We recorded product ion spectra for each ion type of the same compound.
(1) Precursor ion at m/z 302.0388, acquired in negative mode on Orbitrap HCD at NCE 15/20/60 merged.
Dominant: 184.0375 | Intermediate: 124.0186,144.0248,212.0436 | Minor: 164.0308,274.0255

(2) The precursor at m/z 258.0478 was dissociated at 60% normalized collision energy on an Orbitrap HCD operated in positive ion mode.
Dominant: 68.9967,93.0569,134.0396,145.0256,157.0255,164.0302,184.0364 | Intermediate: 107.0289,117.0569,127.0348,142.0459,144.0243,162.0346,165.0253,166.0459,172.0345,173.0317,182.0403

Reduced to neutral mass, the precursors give 257.0406 from 302.0388 as [M+HCOO]-, 257.0405 from 258.0478 as [M+H]+.
1. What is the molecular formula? C10H6F3N3O2
2. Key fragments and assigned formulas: from the [M+H]+ precursor, 145.0256 C7H4F3+, 127.0348 C7H5F2+, 107.0289 C7H4F+
3. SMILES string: FC(F)(F)c1cccc(-n2cc(C(=O)O)nn2)c1
4. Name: 1-[3-(trifluoromethyl)phenyl]-1H-1,2,3-triazole-4-carboxylic acid
